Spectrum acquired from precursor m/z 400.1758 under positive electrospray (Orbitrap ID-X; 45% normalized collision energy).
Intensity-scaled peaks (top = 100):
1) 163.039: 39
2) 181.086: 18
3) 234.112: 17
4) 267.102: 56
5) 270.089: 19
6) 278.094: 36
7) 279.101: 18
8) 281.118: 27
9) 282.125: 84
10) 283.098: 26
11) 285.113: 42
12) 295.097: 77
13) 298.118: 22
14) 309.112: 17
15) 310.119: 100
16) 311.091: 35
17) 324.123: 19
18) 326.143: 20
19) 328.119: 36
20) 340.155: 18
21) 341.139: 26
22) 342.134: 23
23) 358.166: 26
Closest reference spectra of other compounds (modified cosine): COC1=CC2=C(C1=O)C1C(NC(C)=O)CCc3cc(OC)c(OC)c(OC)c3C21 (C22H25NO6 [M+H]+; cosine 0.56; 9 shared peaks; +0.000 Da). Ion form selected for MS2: [M+H]+. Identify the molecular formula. C22H25NO6. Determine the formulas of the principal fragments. 310.119 C19H18O4+, 295.097 C18H15O4+, 282.125 C18H18O3+. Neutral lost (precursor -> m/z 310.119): C3H8NO2. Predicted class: Tropones. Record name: colchicine. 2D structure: COc1cc2c(c(OC)c1OC)-c1ccc(OC)c(=O)cc1C(NC(C)=O)CC2.
